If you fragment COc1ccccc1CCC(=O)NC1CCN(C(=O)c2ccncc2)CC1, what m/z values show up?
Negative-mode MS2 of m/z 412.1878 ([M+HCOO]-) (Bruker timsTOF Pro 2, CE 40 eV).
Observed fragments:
mz = 121.040,146.060,187.085,204.104,232.142,259.018,334.156,366.182
int = 21,100,5,6,5,5,42,61
